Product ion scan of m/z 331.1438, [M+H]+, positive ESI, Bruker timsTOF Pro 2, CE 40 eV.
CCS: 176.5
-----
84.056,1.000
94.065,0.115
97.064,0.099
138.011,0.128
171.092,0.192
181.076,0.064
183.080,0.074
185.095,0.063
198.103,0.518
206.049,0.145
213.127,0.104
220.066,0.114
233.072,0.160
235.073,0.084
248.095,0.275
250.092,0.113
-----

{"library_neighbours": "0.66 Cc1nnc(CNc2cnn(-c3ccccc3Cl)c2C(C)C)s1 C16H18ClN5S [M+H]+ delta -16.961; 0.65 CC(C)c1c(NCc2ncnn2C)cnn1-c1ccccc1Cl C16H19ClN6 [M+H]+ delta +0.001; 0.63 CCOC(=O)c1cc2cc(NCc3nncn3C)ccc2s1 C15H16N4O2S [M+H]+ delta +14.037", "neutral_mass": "330.1360", "formula": "C16H19ClN6", "fragments": "248.095 C13H15ClN3+, 198.103 C12H12N3+, 84.056 C3H6N3+", "smiles": "CC(C)c1c(NCc2cnnn2C)cnn1-c1ccccc1Cl"}
